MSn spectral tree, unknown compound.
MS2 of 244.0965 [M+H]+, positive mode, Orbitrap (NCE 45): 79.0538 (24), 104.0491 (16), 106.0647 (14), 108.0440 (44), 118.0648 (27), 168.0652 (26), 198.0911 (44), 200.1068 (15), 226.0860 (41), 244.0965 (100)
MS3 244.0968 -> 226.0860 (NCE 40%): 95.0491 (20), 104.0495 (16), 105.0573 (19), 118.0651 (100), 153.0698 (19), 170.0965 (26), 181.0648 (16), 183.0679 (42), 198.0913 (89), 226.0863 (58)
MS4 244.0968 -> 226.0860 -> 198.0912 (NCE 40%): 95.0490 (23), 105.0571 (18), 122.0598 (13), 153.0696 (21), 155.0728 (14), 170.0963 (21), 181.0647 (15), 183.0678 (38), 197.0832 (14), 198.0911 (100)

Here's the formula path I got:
C14H14NO3+ -(H2O)-> C14H12NO2+ -(CO)-> C13H12NO+
formula: C14H13NO3
smiles: Cc1cc(=O)n(-c2ccccc2)c(C)c1C(=O)O
